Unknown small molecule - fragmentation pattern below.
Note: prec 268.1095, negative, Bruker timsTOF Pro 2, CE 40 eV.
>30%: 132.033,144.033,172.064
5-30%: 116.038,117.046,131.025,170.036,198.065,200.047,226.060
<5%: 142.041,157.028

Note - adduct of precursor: [M-H]-
Elemental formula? C15H15N3O2
Structure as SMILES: CC#CCNC(=O)c1ccc2[nH]c(=O)n(C3CC3)c2c1
Name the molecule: N-(but-2-yn-1-yl)-3-cyclopropyl-2-oxo-2,3-dihydro-1H-1,3-benzodiazole-5-carboxamide
